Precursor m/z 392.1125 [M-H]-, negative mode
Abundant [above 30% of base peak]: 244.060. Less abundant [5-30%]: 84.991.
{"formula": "C20H18F3NO4", "smiles": "O=C(O)C(CNC(=O)C1CC1c1ccccc1OC(F)(F)F)c1ccccc1", "instrument": "Bruker timsTOF Pro 2", "collision_energy": "20 eV", "ccs": "191.8"}
